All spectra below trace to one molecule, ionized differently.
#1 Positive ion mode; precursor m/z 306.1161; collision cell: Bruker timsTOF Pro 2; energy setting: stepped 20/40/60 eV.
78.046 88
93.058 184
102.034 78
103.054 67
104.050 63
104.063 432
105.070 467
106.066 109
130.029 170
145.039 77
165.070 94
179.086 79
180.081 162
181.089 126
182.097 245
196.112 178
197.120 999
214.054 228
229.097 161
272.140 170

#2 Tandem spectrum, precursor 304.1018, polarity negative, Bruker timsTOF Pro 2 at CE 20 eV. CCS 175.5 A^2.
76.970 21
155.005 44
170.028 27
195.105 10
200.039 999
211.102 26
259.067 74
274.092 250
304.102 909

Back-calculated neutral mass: 305.1088 from 306.1161 as [M+H]+; 305.1091 from 304.1018 as [M-H]-.
1. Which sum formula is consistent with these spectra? C16H19NO3S
2. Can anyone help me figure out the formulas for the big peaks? from the [M+H]+ precursor, 214.054 C9H12NO3S+, 197.120 C14H15N+, 182.097 C13H12N+, 105.070 C8H9+, 104.063 C8H8+
3. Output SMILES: Cc1ccccc1CNc1ccc(S(=O)(=O)CCO)cc1
